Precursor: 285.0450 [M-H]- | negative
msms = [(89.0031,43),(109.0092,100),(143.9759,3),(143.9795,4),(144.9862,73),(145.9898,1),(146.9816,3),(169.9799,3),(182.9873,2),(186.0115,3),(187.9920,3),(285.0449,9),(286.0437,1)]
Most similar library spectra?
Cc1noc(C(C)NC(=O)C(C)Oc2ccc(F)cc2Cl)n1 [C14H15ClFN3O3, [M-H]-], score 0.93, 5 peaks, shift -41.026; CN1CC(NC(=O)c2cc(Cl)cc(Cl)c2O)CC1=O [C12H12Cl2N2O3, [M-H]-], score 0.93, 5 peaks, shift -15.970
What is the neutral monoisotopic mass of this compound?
286.0520
Possible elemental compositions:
C12H12ClFN2O3 (+0.8 ppm), C14H16Cl2O2 (-1.6 ppm), C13H7F5N2 (-2.3 ppm), C12H15Cl2F3 (+6.9 ppm), C7H12F2N4O4S (-8.6 ppm); 48 CHNOPSFCl formulas within 10 ppm
Deduce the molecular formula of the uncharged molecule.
C12H12ClFN2O3
Annotated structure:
CN1CCC(NC(=O)c2cc(F)cc(Cl)c2O)C1=O
Identify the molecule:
3-chloro-5-fluoro-2-hydroxy-N-(1-methyl-2-oxopyrrolidin-3-yl)benzamide
MS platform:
Bruker timsTOF Pro 2
Which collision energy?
40 eV
Collision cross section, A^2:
162.4
